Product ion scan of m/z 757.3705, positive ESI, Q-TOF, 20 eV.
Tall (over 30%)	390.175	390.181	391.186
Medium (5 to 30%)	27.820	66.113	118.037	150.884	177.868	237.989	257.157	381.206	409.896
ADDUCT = [2M+Na]+
NEUTRAL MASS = 367.1896
FORMULA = C21H25N3O3
